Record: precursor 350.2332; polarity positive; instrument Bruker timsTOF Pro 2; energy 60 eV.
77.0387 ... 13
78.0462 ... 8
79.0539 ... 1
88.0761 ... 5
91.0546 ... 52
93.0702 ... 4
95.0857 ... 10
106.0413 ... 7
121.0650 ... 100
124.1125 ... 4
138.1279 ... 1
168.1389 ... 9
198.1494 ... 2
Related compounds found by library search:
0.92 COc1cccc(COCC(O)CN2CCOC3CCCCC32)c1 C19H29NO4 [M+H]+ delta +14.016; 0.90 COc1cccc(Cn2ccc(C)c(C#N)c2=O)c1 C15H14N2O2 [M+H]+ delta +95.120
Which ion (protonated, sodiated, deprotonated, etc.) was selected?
[M+H]+
What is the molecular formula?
C20H31NO4
Characteristic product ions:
91.0546 = benzyl/tropylium; 77.0387 = phenyl
Annotated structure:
COc1cccc(COCC(O)CN2CCOC3(CCCCC3)C2)c1
